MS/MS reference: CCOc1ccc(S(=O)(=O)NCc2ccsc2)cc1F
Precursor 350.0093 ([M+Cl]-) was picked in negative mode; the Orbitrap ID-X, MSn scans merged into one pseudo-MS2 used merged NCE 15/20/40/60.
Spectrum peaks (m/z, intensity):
64.9700 (100, HO2S-), 314.0318 (92, C13H13FNO3S2-), 173.9687 (29, C5H4NO2S2-), 220.0239 (27), 110.0176 (15), 111.0253 (15, C6H4FO-), 63.9625 (15, O2S-), 221.0314 (14), 125.0284 (14), 126.0124 (14), 82.9962 (10, C4H3S-), 138.0362 (9), 203.0184 (7, C8H8FO3S-), 218.0292 (7, C8H9FNO3S-)
